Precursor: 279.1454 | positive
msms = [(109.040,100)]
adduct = [M+H]+
neutral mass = 278.1379
formula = C13H18N4O3
fragments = 109.040 C5H5N2O+
groups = amide, imide, pyrazole
smiles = CCCN(C(=O)c1cnn(C)c1)C1CC(=O)N(C)C1=O
instrument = Bruker timsTOF Pro 2
collision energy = 40 eV
ccs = 228.4
